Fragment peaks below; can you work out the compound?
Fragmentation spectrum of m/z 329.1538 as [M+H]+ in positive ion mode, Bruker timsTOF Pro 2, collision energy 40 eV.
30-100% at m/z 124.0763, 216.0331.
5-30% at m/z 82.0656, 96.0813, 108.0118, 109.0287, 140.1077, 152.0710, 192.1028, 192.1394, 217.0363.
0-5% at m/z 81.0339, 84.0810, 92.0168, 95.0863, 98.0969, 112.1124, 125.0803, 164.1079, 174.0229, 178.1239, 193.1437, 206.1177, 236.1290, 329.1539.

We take [M+H]+, so the intact neutral weighs 329.1538 - 1.0073 = 328.1465 Da.
The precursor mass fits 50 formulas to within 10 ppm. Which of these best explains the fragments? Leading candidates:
C13H18F2N6O2 +1.8 ppm, 91%
C15H24N2O4S +2.6 ppm, 93%
C8H19ClF2N10 +4.4 ppm, 61%
Coverage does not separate C15H24N2O4S from C13H18F2N6O2; the formula is C15H24N2O4S (+2.6 ppm, RDBE 5).
Interpreting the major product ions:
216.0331 C8H10NO4S+, loss of C7H15N
192.1394 C12H18NO+, loss of C3H7NO3S
192.1028 C11H14NO2+, loss of C4H11NO2S
152.0710 C8H10NO2+, loss of C7H15NO2S
124.0763 C7H10NO+, loss of C8H15NO3S
109.0287 C6H5O2+, loss of C9H20N2O2S
108.0118 C2H6NO2S+, loss of C13H19NO2
96.0813 C6H10N+, loss of C9H15NO4S
82.0656 C5H8N+, loss of C10H17NO4S
The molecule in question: 4-(3-ethylpiperidine-1-carbonyl)-N,N,5-trimethylfuran-2-sulfonamide (C15H24N2O4S), SMILES CCC1CCCN(C(=O)c2cc(S(=O)(=O)N(C)C)oc2C)C1.
